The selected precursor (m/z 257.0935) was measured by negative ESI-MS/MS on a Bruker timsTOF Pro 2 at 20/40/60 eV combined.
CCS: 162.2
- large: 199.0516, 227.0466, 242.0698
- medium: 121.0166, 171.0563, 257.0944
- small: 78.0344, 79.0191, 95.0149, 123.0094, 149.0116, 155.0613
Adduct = [M-H]-
Neutral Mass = 258.1004
Candidate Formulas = C14H14N2O3 (+1.3 ppm), C8H20Cl2N4O (-2.5 ppm), C8H15N6O2P (+5.3 ppm), C6H19ClN6OS (-8.5 ppm); 25 CHNOPSFCl formulas within 10 ppm
Formula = C14H14N2O3
Smiles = c1cc(C(=O)Nc2ccc(OC)c(OC)c2)ccn1
